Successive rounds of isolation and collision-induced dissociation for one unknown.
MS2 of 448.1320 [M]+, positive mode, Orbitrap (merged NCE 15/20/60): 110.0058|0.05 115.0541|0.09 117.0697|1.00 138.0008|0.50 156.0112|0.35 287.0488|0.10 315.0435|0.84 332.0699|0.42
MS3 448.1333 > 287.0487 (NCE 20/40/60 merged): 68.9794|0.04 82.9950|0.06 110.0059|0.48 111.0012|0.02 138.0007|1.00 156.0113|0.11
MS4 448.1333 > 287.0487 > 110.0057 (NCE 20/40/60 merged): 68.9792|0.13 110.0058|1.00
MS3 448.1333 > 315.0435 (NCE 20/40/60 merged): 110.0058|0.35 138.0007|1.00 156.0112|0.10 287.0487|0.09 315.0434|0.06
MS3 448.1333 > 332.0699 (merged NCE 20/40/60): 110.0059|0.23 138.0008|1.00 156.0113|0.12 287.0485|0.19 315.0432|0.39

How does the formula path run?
C24H22N3O4S+ -(C10H11NO)-> C14H11N2O3S+ -(C9H7NO3)-> C5H4NS+
C24H22N3O4S+ -(C9H11N)-> C15H11N2O4S+
C24H22N3O4S+ -(C9H8)-> C15H14N3O4S+
1. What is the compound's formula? C24H22N3O4S+
2. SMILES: COc1ccccc1N1C(=O)C2SC=CC2=[N+](CC(=O)NC2CCc3ccccc32)C1=O
